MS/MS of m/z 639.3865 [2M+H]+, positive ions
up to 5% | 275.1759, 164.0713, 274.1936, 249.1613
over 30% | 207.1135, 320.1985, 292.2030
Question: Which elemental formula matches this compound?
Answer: C17H25N3O3
Question: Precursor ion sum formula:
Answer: C34H51N6O6+
Question: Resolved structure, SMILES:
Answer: CC(C)CC1C(=O)NCCN1C(=O)c1cc(C(C)C)[nH]c(=O)c1
Question: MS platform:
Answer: Bruker timsTOF Pro 2
Question: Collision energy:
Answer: 60 eV
Question: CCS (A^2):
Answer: 247.4
